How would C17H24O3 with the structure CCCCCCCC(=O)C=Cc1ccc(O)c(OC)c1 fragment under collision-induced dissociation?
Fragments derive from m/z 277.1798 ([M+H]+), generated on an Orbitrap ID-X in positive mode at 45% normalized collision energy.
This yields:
abundant, above 30% of base peak: [57.070 [C4H9+]	137.060 [C8H9O2+]	143.049 [C10H7O+]]
less abundant, 5-30%: [41.039 [C3H5+]	43.054 [C3H7+]	55.054 [C4H7+]	67.054 [C5H7+]	115.054 [C9H7+]	119.049 [C8H7O+]	121.028 [C7H5O2+]	129.070 [C10H9+]	131.049 [C9H7O+]	133.065 [C9H9O+]	145.065 [C10H9O+]	147.044 [C9H7O2+]	157.065 [C11H9O+]	160.052 [C10H8O2+]	161.060 [C10H9O2+]	175.076 [C11H11O2+]	189.091 [C12H13O2+]]
